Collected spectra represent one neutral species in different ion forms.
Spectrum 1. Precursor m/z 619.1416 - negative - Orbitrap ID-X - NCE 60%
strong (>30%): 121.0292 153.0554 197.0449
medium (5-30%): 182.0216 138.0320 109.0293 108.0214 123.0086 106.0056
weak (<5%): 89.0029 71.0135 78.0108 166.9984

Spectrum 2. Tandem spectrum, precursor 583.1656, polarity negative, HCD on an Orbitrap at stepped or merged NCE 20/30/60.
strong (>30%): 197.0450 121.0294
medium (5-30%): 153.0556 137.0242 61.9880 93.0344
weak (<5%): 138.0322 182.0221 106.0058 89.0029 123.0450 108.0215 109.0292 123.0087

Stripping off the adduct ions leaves 584.1722 from 619.1416 as [M+Cl]-; 584.1729 from 583.1656 as [M-H]-.
FORMULA	C26H32O15
FRAGMENTS	from the [M+Cl]- precursor, 197.0449 C9H9O5-, 182.0216 C8H6O5-, 153.0554 C8H9O3-, 138.0320 C7H6O3-, 121.0292 C7H5O2-
NAME	Seguinoside F
SMILES	COc1cc(C(=O)OCC2(O)COC(OC3C(Oc4ccc(O)cc4)OC(CO)C(O)C3O)C2O)cc(OC)c1O
